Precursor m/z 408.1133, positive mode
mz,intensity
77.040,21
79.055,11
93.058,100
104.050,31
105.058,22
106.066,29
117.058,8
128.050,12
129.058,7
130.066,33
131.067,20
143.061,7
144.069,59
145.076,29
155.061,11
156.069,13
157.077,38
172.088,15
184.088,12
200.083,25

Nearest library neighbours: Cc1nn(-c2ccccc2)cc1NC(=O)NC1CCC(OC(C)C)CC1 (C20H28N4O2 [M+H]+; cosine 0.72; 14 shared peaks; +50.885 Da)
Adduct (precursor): [M+H]+
Neutral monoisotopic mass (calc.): 407.1052
Proposed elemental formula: C20H17N5O3S
Compound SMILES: Cc1cc(Oc2ncccn2)ccc1NS(=O)(=O)c1cnn(-c2ccccc2)c1
MS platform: Bruker timsTOF Pro 2
Which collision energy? 60 eV
Collision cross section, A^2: 187.3
